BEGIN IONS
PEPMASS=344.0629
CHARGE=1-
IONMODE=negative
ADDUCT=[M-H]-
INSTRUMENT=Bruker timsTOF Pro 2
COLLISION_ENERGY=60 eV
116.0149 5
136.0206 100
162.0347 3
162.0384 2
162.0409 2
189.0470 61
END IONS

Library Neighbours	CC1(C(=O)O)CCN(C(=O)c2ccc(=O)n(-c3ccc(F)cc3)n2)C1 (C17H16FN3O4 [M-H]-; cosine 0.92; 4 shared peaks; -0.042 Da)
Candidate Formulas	C15H12FN5O2S (+1.7 ppm), C20H9F2N3O (-3.5 ppm), C17H10F3N3O2 (-6.8 ppm), C20H12ClN3O (+9.5 ppm); 93 CHNOPSFCl formulas within 10 ppm
Formula	C15H12FN5O2S
Smiles	c1cc(C(=O)Nc2nnc(CC)s2)nn(-c2ccc(F)cc2)c1=O
